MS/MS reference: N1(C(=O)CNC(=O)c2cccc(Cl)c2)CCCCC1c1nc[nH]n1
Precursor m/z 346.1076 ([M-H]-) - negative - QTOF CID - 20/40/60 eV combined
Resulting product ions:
99.020 39 C3H3N2O2-
107.049 24 C7H7O-
134.073 36 C7H8N3-
150.012 70 C8H5ClN-
151.099 537 C7H11N4-
194.002 277 C9H5ClNO2-
211.028 97 C9H8ClN2O2-
346.108 999 C16H17ClN5O2-
CCS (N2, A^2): 180.1
